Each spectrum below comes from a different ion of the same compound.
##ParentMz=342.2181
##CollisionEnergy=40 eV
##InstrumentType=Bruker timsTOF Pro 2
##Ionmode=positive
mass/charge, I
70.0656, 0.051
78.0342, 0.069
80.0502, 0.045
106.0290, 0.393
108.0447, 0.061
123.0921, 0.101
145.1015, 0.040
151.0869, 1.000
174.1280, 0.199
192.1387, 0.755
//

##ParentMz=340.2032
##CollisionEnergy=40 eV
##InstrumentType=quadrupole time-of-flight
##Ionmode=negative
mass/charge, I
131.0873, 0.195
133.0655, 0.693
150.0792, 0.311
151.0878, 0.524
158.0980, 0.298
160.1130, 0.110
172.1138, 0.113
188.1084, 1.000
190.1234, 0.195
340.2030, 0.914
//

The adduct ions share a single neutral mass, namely 341.2108 from 342.2181 as [M+H]+; 341.2105 from 340.2032 as [M-H]-.
Elemental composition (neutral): C20H27N3O2
For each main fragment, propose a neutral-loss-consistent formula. from the [M+H]+ precursor, 192.1387 C12H18NO+; 174.1280 C12H16N+; 151.0869 C8H11N2O+; 123.0921 C7H11N2+; 106.0290 C6H4NO+
Canonical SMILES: CN(C)C(=O)c1ccc(CN2CCC(c3ccccc3)C(CO)C2)[nH]1
